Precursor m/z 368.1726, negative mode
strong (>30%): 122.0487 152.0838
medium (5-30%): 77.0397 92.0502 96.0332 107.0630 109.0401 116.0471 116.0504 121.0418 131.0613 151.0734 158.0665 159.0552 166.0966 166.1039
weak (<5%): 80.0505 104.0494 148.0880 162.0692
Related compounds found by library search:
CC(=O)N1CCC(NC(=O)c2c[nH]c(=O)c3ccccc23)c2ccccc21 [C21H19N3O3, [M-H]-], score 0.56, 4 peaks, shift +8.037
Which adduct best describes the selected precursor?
[M-H]-
Empirical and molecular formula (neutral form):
C19H23N5O3
Composition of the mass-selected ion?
C19H22N5O3-
Which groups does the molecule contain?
lactam, urea, benzene ring, piperidine
Structure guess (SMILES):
c1(C2CCN(C(=O)NC3CC(=O)N(c4ccccc4)C3)CC2)nc(C)no1
Instrument:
Bruker timsTOF Pro 2
CE:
60 eV
Collision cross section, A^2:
199.7
